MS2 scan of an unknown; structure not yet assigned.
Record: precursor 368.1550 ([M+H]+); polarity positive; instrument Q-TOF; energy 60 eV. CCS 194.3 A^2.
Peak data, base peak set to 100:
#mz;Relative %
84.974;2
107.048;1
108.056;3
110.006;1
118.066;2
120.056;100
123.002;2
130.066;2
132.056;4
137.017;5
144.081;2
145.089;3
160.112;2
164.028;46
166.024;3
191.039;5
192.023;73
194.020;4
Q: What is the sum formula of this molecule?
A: C19H21N5OS
Q: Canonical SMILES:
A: CC(CNC(=O)c1csc(-c2cnn(C)c2)n1)N1CCc2ccccc21
